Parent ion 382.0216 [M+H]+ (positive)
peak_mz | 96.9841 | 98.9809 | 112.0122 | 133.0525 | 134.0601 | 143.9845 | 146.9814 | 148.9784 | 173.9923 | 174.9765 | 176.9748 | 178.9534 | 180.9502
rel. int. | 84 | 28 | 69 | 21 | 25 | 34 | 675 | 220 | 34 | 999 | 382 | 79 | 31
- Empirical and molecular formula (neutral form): C16H10ClF2N3O2S
- What's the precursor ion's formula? C16H11ClF2N3O2S+
- MS2 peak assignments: 173.9923 C7H3ClF2N+, 146.9814 C6H2ClF2+
- Chemical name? 2-chloro-4,5-difluoro-N-[3-(3-methoxyphenyl)-1,2,4-thiadiazol-5-yl]benzamide
- Compound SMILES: COc1cccc(-c2nsc(NC(=O)c3cc(F)c(F)cc3Cl)n2)c1
- Which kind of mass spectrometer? Bruker timsTOF Pro 2
- CE: 60 eV
- Collision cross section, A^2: 182.7
